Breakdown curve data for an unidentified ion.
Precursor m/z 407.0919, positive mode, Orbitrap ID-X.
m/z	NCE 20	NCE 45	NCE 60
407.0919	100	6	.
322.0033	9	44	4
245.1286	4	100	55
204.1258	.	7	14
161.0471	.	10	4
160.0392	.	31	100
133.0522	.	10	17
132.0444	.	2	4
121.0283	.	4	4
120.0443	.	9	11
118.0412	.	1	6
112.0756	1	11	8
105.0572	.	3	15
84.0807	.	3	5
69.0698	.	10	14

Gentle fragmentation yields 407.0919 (C20H21Cl2N2O3+) as the main ion, while stronger fragmentation makes 160.0392 (C9H6NO2+) the main ion.
- Anyone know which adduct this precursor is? [M+H]+
- Annotated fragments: 322.0033 C15H10Cl2NO3+; 245.1286 C14H17N2O2+; 204.1258 C12H16N2O+; 160.0392 C9H6NO2+; 120.0443 C7H6NO+; 112.0756 C6H10NO+; 105.0572 C7H7N+; 69.0698 C5H9+
- Write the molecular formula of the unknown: C20H20Cl2N2O3
- Best-matching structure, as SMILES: O=C(COc1ccc(Cl)cc1Cl)Nc1ccc(C(=O)N2CCCCC2)cc1
